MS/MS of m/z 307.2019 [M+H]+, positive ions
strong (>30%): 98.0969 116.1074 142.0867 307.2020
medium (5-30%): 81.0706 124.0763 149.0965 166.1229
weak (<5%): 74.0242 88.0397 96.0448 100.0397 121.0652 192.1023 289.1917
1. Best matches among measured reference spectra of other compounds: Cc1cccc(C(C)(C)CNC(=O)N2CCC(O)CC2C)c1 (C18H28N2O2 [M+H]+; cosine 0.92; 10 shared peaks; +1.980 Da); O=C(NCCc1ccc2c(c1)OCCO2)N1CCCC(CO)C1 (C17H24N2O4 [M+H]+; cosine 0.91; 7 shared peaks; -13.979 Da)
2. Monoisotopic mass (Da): 306.1943
3. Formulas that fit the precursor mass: C17H26N2O3 (+0.9 ppm), C16H31ClO3 (-5.1 ppm), C15H23FN6 (-7.2 ppm), C15H25F3N2O (+8.9 ppm); 14 CHNOPSFCl formulas within 10 ppm
4. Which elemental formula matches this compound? C17H26N2O3
5. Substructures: alcohol; urea; benzene ring; piperidine
6. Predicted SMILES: N(CCc1ccc(OCC)cc1)C(=O)N1CC(O)CCC1C
7. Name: rac-(2R,5R)-N-[2-(4-ethoxyphenyl)ethyl]-5-hydroxy-2-methylpiperidine-1-carboxamide
8. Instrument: Bruker timsTOF Pro 2
9. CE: 20 eV
10. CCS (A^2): 172.6
